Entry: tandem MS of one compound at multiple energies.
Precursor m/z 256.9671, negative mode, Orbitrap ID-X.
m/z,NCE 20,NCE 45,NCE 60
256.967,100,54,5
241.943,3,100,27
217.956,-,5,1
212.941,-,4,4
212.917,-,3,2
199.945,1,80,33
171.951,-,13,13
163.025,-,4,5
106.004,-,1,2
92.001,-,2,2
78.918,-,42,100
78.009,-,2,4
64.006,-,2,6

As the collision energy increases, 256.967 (C7H6BrN4O2-) gives way to 78.918 (Br-) as the dominant ion.
adduct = [M-H]-
formula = C7H7BrN4O2
smiles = Cn1c(=O)c2[nH]c(Br)nc2n(C)c1=O
name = 8-Bromotheophylline
